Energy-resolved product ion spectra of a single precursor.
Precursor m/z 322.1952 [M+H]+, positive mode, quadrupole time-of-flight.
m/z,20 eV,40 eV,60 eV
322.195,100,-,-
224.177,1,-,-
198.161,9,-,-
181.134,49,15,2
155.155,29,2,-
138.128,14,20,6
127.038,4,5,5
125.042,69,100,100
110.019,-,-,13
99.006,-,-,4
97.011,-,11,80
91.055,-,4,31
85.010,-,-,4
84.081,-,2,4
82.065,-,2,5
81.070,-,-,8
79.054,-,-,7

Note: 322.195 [C17H28N3OS+] is the top peak at low CE, replaced by 125.042 [C7H9S+] once the energy is high.
Interpreted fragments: 181.134 C10H17N2O+; 155.155 C9H19N2+; 138.128 C9H16N+; 125.042 C7H9S+; 110.019 C6H6S+; 97.011 C5H5S+; 91.055 C7H7+. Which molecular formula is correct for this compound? C17H27N3OS. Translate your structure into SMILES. C=C(C)CN1CCC(NC(=O)NC(C)c2ccc(C)s2)CC1. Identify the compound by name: 1-[1-(2-methylprop-2-en-1-yl)piperidin-4-yl]-3-[1-(5-methylthiophen-2-yl)ethyl]urea.
